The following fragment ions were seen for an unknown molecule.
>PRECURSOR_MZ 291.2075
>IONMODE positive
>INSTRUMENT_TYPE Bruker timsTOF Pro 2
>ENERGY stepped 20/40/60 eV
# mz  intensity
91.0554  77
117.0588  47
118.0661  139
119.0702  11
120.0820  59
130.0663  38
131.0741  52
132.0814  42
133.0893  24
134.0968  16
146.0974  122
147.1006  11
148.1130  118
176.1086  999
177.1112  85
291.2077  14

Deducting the [M+H]+ adduct from the precursor gives 291.2075 - 1.0073 = 290.2002 Da.
A 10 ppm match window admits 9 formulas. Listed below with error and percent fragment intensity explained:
C17H26N2O2 +2.7 ppm, 94%
C12H27ClN6 +5.7 ppm, 54%
C10H23FN8O +8.1 ppm, 62%
C12H24F2N6 -9.7 ppm, 7%
The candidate C17H26N2O2 wins on explained fragment intensity; error +2.7 ppm, RDBE 6.
Assigned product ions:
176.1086 C11H14NO+, loss of C6H13NO
148.1130 C10H14N+, loss of C7H13NO2
146.0974 C10H12N+, loss of C7H15NO2
131.0741 C9H9N+, loss of C8H18NO2
120.0820 C8H10N+, loss of C9H17NO2
118.0661 C8H8N+, loss of C9H19NO2
91.0554 C7H7+, loss of C10H20N2O2; benzyl/tropylium
Q: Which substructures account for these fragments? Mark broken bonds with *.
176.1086 *Cc1ccccc1N1CCOCC1
91.0554 *Cc1ccccc1*
Note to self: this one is OC1CCC(NCc2ccccc2N2CCOCC2)CC1, C17H26N2O2.
